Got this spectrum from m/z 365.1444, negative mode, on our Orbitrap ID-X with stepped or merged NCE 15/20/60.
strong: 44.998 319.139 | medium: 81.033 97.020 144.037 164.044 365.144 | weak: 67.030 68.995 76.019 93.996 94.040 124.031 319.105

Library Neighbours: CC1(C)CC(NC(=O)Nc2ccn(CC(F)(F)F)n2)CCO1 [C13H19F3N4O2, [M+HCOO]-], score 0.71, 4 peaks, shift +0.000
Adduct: [M+HCOO]-
Neutral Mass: 320.1460
Formula: C13H19F3N4O2
Groups: urea, pyrazole, trifluoromethyl
Smiles: CC1(C)CC(NC(=O)Nc2cnn(CC(F)(F)F)c2)CCO1
